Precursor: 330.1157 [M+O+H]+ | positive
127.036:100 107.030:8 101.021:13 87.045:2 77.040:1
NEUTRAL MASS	313.1126
FORMULA	C15H17F2NO4
GROUPS	carboxylic acid, amide, benzene ring, morpholine, aryl fluoride
SMILES	O=C(O)CC1CN(C(=O)CCc2cc(F)ccc2F)CCO1
INSTRUMENT	Bruker timsTOF Pro 2
COLLISION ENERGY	60 eV
CCS	169.9
